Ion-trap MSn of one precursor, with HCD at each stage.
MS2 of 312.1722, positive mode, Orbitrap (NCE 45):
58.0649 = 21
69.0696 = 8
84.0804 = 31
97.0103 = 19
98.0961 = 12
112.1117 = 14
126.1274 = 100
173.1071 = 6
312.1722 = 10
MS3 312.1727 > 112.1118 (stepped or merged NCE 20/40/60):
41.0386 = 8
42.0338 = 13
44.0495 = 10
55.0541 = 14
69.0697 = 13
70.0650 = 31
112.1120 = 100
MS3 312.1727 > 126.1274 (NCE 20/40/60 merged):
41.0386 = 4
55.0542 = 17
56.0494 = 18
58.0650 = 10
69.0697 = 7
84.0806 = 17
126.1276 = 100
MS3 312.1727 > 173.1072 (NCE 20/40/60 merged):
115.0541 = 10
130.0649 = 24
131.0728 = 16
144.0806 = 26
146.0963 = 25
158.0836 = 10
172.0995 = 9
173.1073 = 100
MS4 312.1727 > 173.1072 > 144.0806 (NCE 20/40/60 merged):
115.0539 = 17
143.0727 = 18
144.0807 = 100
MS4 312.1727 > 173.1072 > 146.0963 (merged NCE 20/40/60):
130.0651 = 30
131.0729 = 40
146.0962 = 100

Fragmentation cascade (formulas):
C17H27ClNO2+ -(C10H13ClO2)-> C7H14N+
C17H27ClNO2+ -(C9H11ClO2)-> C8H16N+
1. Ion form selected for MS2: [M+H]+
2. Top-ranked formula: C17H26ClNO2
3. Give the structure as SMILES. Cc1cc(Cl)ccc1OCCOCCN1CCC(C)CC1
4. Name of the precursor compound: 1-[2-[2-(4-chloro-2-methylphenoxy)ethoxy]ethyl]-4-methylpiperidine
